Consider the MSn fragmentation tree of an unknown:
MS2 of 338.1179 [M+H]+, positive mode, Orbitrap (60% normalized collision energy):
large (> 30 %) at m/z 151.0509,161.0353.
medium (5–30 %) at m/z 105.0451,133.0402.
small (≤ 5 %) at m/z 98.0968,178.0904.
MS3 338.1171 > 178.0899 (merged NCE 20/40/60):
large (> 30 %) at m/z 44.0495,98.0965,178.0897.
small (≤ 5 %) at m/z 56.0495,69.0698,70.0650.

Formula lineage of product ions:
C15H20N3O4S+ -(C8H4N2O2)-> C7H16NO2S+
{"formula": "C15H19N3O4S", "smiles": "CS(=O)(=O)C1CCCN(C(=O)c2ccc3[nH]c(=O)[nH]c3c2)CC1"}
